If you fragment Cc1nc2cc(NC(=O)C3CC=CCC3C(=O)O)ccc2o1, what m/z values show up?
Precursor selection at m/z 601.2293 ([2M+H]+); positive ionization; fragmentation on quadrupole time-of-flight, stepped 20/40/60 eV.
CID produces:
peak mass Height annotation
1 141.071 88
2 147.057 28 C8H7N2O+
3 175.051 74 C9H7N2O2+
4 283.108 506 C16H15N2O3+
5 301.120 999 C16H17N2O4+
